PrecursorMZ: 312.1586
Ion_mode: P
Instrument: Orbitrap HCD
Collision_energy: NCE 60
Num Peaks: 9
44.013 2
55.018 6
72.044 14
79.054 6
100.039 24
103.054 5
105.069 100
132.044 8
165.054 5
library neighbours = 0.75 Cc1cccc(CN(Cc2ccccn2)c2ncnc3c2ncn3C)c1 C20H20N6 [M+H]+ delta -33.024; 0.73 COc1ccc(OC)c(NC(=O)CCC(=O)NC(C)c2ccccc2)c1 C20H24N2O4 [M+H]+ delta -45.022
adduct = [M+H]+
formula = C19H21NO3
precursor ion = C19H22NO3+
fragments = 105.069 C8H9+; 100.039 C4H6NO2+; 72.044 C3H6NO+
smiles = Cc1ccc(OC(=O)CCC(=O)NC(C)c2ccccc2)cc1
